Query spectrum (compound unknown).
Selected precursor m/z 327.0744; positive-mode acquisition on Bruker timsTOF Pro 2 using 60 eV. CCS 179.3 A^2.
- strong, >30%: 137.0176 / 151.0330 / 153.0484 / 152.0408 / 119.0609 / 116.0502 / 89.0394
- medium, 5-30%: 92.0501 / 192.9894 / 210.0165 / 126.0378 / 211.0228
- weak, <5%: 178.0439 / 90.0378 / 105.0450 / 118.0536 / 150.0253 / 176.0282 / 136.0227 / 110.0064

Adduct [M+H]+ -> M = 327.0744 - 1.0073 = 326.0671 Da
Got 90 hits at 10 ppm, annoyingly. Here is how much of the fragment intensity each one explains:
C13H15FN4OS2 0.0 ppm, 99%
C11H17F2N2O3PS +1.7 ppm, 100%
C15H19ClN2S2 -2.1 ppm, 100%
C16H14N4S2 +3.5 ppm, 100%
C12H14N4O5S -4.2 ppm, 100%
Tie-break: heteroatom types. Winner C16H14N4S2 (+3.5 ppm, RDBE 12); runner-up C15H19ClN2S2 needs more element kinds.
Fragment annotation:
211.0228 C8H9N3S2+, loss of C8H6N
210.0165 C8H8N3S2+, loss of C8H7N
192.9894 C8H5N2S2+, loss of C8H10N2
178.0439 C8H8N3S+, loss of C8H7NS
176.0282 C8H6N3S+, loss of C8H9NS
116.0502 C8H6N+, loss of C8H9N3S2
89.0394 C7H5+, loss of C9H10N4S2
Substructure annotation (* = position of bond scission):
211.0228 *Sc1nc(N)c2c(C)c(C)sc2n1
210.0165 *Sc1nc(N)c2c(C)c(C)sc2n1
192.9894 *Sc1nc(*)c2c(C)c(C)sc2n1
178.0439 *c1nc(N)c2c(C)c(C)sc2n1
These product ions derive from Cc1sc2nc(SCc3ccc(C#N)cc3)nc(N)c2c1C, molecular formula C16H14N4S2.
